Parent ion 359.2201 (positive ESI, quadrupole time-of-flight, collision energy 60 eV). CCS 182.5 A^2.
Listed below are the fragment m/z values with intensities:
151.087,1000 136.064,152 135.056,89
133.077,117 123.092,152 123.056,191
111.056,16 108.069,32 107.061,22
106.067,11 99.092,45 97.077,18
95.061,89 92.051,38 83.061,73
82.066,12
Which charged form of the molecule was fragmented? [M+H]+
Formula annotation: C18H26N6O2
SMILES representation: Cc1n[nH]c(C(C)C)c1C(=O)N1CCN(C)C(c2nc(C3CC3)no2)C1
